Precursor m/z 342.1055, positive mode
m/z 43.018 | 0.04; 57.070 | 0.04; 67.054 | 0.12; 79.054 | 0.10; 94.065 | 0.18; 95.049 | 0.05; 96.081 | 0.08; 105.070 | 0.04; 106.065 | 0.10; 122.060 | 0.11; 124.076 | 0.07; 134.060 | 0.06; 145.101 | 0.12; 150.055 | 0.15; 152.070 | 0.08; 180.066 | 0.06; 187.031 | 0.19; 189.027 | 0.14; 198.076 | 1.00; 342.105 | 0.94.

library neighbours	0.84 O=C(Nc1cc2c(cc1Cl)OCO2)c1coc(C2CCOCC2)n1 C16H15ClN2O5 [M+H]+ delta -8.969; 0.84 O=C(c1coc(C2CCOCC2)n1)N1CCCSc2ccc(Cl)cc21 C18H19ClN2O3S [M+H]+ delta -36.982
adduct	[M+H]+
candidate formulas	C13H16F5N3S (-0.8 ppm), C10H15ClF3N7O (+1.0 ppm), C15H14F3N3O3 (-1.5 ppm), C12H23NO6S2 (+4.5 ppm); 43 CHNOPSFCl formulas within 5 ppm
formula	C15H14F3N3O3
rdbe	9
smiles	O=C(Nc1ccc(C(F)(F)F)nc1)c1coc(C2CCOCC2)n1
instrument	Orbitrap ID-X, MSn scans merged into one pseudo-MS2
collision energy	NCE 15/20/30/40/60 merged
